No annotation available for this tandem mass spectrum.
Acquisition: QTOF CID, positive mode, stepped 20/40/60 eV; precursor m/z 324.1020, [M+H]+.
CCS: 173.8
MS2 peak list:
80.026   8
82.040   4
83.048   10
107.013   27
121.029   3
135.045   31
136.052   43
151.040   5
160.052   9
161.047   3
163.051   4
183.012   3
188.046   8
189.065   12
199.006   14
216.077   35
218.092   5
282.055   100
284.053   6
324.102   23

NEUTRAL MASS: 323.0940
PRECURSOR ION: C14H18N3O4S+
FRAGMENTS: 282.055 C11H12N3O4S+; 135.045 C8H7O2+; 107.013 C6H3O2+
NEUTRAL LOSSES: C3H6 (propene) to 282.055
FORMULA: C14H17N3O4S
RDBE: 8
GROUPS: aniline nitrogen; sulfonamide; benzene ring; pyrazole
SMILES: CC(C)n1nccc1NS(=O)(=O)c1ccc2c(c1)OCCO2
NAME: N-[1-(propan-2-yl)-1H-pyrazol-5-yl]-2,3-dihydro-1,4-benzodioxine-6-sulfonamide
